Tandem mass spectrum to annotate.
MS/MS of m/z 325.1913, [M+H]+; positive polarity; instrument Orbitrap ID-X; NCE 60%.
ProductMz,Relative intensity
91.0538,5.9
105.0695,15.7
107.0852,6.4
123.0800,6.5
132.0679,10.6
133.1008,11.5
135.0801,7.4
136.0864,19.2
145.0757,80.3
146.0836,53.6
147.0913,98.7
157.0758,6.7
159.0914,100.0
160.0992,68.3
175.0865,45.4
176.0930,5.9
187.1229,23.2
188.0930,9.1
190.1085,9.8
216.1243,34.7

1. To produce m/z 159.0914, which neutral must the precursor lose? C10H14O2
2. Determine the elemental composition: C20H24N2O2
3. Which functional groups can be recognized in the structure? alcohol, benzene ring, imidazole
4. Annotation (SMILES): c1cccc2nc(CC)n(CC(O)COc3ccc(C)c(C)c3)c12
